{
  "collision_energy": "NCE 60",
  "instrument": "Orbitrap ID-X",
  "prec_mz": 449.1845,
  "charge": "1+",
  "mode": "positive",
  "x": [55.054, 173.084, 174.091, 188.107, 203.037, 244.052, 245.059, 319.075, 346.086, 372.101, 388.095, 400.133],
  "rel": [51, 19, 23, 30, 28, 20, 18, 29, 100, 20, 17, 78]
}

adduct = [M+H]+
formula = C24H25ClN6O
groups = methoxy, primary amine, aniline nitrogen, benzene ring, indole, piperidine, pyrimidine
smiles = COc1cc(N2CCC(N)CC2)ccc1Nc1ncc(Cl)c(-c2c[nH]c3ccccc23)n1
